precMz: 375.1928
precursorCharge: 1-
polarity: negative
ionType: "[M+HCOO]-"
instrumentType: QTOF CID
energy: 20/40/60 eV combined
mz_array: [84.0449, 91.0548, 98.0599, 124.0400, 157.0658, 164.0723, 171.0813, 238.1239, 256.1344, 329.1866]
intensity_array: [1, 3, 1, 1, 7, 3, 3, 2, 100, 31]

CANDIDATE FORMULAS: C19H26N2O3 (+0.8 ppm), C14H29F3N2OS (-2.0 ppm), C16H27FN2O4 (-2.7 ppm), C14H26F4N2O2 (+4.7 ppm), C9H27FN8O2S (-4.8 ppm); 25 CHNOPSFCl formulas within 10 ppm
FORMULA: C19H26N2O3
GROUPS: amide, alcohol, benzene ring, piperidine
SMILES: CNC(=O)CC1(O)CCCN(C(=O)CCC=Cc2ccccc2)C1
